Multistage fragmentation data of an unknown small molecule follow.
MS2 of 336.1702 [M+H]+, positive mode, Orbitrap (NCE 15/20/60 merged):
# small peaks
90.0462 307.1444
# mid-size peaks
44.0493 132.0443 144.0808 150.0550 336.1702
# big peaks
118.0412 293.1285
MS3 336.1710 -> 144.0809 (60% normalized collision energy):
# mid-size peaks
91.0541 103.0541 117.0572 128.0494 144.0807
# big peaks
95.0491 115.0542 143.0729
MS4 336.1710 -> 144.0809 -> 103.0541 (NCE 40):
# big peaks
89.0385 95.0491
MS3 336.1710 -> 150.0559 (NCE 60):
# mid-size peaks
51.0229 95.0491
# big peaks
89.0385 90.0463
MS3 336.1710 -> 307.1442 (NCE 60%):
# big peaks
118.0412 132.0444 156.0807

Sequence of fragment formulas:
C20H22N3O2+ -(C10H12N2O2)-> C10H10N+ -(C2H3N)-> C8H7+
C20H22N3O2+ -(C12H14N2)-> C8H8NO2+
C20H22N3O2+ -(CH3N)-> C19H19N2O2+
Which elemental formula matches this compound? C20H21N3O2. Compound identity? Tubastatin A. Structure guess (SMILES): N1(C)CCc2c(c3ccccc3n2Cc2ccc(C(=O)NO)cc2)C1.
